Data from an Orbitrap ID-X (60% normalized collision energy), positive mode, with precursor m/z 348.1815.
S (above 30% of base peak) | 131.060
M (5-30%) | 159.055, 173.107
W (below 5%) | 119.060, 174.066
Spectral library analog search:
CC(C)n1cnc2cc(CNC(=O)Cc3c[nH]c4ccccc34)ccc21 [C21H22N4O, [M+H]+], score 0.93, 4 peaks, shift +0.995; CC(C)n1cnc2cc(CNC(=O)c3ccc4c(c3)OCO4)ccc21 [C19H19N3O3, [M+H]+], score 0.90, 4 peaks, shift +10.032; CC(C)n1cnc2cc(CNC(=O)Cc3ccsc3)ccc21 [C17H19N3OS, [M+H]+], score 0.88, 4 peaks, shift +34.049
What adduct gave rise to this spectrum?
[M+H]+
Q: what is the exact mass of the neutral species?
347.1746
Formulas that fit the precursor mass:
C20H21N5O (-1.1 ppm), C19H25NO5 (+2.7 ppm), C17H30FNOS2 (-3.1 ppm), C9H23F2N7O5 (+3.9 ppm); 19 CHNOPSFCl formulas within 5 ppm
Candidate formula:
C20H21N5O
What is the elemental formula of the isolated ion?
C20H22N5O+
Exercise: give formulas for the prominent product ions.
173.107 C11H13N2+; 159.055 C9H7N2O+; 131.060 C8H7N2+
Proposed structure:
CC(C)n1cnc2cc(CNC(=O)c3nn(C)c4ccccc34)ccc21
Record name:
1-METHYL-N-{[1-(PROPAN-2-YL)-1H-1,3-BENZODIAZOL-5-YL]METHYL}-1H-INDAZOLE-3-CARBOXAMIDE
